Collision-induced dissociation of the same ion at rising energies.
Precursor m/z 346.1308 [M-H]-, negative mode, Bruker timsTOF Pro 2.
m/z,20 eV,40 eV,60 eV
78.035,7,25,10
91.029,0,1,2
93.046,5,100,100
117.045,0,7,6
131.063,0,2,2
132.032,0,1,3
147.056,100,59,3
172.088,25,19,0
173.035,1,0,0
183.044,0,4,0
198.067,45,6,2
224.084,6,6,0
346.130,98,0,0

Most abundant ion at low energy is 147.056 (C8H7N2O-); at high energy it is 93.046 (C5H5N2-).
{"fragments": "198.067 C11H8N3O-, 172.088 C10H10N3-, 147.056 C8H7N2O-, 93.046 C5H5N2-, 78.035 C5H4N-", "formula": "C19H17N5O2", "name": "5-ethyl-N-(2-methyl-1,3-benzoxazol-6-yl)-1-(pyridin-2-yl)-1H-pyrazole-4-carboxamide", "smiles": "CCc1c(C(=O)Nc2ccc3nc(C)oc3c2)cnn1-c1ccccn1"}
